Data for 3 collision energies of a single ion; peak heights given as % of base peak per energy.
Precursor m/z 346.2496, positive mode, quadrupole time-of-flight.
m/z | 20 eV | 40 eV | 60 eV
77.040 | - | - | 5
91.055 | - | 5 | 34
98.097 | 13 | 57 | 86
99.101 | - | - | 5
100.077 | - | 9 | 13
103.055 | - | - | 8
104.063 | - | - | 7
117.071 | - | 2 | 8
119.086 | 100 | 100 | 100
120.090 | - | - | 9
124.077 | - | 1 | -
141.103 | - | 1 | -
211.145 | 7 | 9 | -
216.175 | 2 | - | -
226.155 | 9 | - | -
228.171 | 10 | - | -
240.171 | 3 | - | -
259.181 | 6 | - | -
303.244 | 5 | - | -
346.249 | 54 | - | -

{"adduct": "[M+H]+", "formula": "C20H31N3O2", "smiles": "Cc1ccc(CNC(=O)N2CCC(CN3CCOCC3)CC2)c(C)c1"}
